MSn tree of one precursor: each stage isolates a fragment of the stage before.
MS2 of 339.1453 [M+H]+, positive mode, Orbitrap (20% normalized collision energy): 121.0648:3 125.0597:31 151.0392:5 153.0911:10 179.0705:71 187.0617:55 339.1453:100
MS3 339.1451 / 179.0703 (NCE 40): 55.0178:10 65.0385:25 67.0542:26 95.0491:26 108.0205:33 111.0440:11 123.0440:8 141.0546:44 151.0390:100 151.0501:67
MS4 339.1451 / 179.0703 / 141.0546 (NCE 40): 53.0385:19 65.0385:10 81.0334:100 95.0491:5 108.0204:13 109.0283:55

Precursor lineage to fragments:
C18H19N4O3+, minus C8H8N4 gives C10H11O3+, minus C3H2 gives C7H9O3+
1. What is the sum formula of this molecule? C18H18N4O3
2. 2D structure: c1cc(NC(=O)c2ccc(OCC)c(OC)c2)cc(-c2ncn[nH]2)c1
